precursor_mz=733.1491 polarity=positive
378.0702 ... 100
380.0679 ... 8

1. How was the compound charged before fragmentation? [2M+Na]+
2. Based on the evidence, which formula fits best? C15H15F2N3O3S
3. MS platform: Bruker timsTOF Pro 2
4. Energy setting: 20 eV
5. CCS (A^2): 246.1
